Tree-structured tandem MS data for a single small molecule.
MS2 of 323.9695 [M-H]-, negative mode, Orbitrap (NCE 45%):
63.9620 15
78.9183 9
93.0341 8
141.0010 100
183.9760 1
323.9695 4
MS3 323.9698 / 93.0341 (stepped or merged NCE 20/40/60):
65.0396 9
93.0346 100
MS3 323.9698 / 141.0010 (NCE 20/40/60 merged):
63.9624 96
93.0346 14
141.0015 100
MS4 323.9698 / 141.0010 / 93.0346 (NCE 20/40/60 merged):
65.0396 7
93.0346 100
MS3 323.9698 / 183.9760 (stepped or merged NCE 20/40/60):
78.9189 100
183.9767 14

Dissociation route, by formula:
C13H11BrNO2S-, minus C7H6BrN gives C6H5O2S-, minus OS gives C6H5O-
C13H11BrNO2S-, minus C6H4O2S gives C7H7BrN-
1. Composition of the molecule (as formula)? C13H12BrNO2S
2. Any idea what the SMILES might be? Cc1cc(Br)ccc1NS(=O)(=O)c1ccccc1
